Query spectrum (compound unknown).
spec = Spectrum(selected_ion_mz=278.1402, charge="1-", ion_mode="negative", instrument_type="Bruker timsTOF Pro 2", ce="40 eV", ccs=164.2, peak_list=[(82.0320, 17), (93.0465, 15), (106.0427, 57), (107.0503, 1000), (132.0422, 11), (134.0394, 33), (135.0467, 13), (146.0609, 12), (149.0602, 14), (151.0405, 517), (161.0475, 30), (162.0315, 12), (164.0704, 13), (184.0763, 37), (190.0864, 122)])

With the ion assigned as [M-H]-, the free molecule has mass 278.1402 + 1.0073 = 279.1475.
Filtering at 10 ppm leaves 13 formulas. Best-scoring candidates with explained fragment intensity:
C8H21N7O2S -1.0 ppm, 90%
C15H21NO4 +1.5 ppm, 95%
C13H23F2NOS +2.3 ppm, 85%
C8H18FN7O3 +7.0 ppm, 69%
C13H18FN5O -7.4 ppm, 68%
C15H21NO4 explains the most fragment signal, so it is taken as the formula (+1.5 ppm, 6 rings plus double bonds).
Assigned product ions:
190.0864 C11H12NO2-, loss of C4H8O2
184.0763 C12H10NO-, loss of C3H10O3
134.0394 C8H6O2-, loss of C7H14NO2
107.0503 C7H7O-, loss of C8H13NO3
106.0427 C7H6O-, loss of C8H14NO3
The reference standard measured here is 2-[2-(methoxymethyl)-6-methylmorpholine-4-carbonyl]-6-methylphenol, C15H21NO4, COCC1CN(C(=O)c2cccc(C)c2O)CC(C)O1.
